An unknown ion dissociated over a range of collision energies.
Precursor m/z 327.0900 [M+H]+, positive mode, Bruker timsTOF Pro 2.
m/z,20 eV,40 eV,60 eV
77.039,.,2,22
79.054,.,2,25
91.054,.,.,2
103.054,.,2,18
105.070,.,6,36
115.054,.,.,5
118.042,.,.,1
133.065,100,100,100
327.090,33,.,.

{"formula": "C18H15ClN2O2", "smiles": "O=c1[nH]c(CCc2ccc3c(c2)CCO3)nc2ccc(Cl)cc12"}
